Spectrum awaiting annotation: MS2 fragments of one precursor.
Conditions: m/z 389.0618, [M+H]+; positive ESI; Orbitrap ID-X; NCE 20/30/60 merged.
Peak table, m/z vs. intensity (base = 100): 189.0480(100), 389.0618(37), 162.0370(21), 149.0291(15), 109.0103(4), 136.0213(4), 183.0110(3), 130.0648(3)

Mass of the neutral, [M+H]+ basis: 389.0618 - 1.0073 = 388.0545 Da
Only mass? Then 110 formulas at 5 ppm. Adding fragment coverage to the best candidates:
C11H11ClF2N10S -0.1 ppm, 100%
C13H17ClN6O2S2 +0.6 ppm, 100%
C19H9FN6OS +0.7 ppm, 100%
C18H16N2O4S2 -1.6 ppm, 100%
Coverage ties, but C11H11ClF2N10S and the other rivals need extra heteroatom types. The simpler C18H16N2O4S2 is right (-1.6 ppm; RDBE 12).
Product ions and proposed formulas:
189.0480 C10H9N2S+, loss of C8H8O4S
183.0110 C8H7O3S+, loss of C10H10N2OS
162.0370 C9H8NS+, loss of C9H9NO4S
136.0213 C7H6NS+, loss of C11H11NO4S
130.0648 C9H8N+, loss of C9H9NO4S2
109.0103 C6H5S+, loss of C12H12N2O4S
Annotated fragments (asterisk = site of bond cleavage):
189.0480 *C1CN(c2nc3ccccc3s2)C1
183.0110 *C(=O)c1cccc(S(C)(=O)=O)c1
136.0213 *c1nc2ccccc2s1
Annotation: c1ccc2nc(N3CC(OC(=O)c4cccc(S(C)(=O)=O)c4)C3)sc2c1, C18H16N2O4S2
